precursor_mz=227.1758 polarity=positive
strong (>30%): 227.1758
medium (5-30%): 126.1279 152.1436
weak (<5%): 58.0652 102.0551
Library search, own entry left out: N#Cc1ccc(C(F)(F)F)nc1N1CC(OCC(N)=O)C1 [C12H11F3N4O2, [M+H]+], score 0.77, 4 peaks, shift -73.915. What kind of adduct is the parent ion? [M+H]+. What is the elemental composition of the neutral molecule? C12H22N2O2. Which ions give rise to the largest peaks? 152.1436 C10H18N+; 126.1279 C8H16N+; 102.0551 C4H8NO2+. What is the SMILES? CN1CCN(CC(=O)O)C2(CCCCC2)C1. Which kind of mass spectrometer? Orbitrap ID-X. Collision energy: NCE 20%.
